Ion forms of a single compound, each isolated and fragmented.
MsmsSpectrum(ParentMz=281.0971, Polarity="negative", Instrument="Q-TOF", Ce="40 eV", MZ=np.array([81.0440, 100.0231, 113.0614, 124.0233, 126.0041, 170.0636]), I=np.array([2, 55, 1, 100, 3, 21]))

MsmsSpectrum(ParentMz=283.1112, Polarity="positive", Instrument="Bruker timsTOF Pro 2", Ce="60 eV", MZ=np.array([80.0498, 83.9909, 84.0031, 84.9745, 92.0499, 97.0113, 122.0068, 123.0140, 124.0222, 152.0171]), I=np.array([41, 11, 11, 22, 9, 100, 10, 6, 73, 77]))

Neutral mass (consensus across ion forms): 282.1044 from 281.0971 as [M-H]-; 282.1039 from 283.1112 as [M+H]+
1. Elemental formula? C13H18N2O3S
2. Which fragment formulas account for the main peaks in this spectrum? from the [M+H]+ precursor, 152.0171 C7H6NOS+; 124.0222 C6H6NS+; 122.0068 C6H4NS+; 83.9909 C3H2NS+; 80.0498 C5H6N+
3. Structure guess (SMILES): CCCC(C)(NC(=O)c1csc(C2CC2)n1)C(=O)O
